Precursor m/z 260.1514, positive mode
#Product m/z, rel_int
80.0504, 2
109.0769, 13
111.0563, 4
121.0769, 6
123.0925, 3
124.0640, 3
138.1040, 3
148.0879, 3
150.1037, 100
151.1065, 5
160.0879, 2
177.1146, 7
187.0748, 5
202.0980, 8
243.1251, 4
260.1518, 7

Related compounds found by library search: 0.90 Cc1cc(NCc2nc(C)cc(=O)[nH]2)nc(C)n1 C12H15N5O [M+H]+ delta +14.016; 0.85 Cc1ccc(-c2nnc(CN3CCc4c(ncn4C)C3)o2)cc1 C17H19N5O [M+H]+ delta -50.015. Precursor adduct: [M+H]+. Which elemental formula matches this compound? C13H17N5O. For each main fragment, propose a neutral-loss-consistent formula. 150.1037 C8H12N3+, 121.0769 C7H9N2+, 109.0769 C6H9N2+. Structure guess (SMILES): Cc1cc(=O)[nH]c(CNc2nc(C)nc(C)c2C)n1. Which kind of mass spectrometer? Bruker timsTOF Pro 2. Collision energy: 40 eV. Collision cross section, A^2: 162.7.
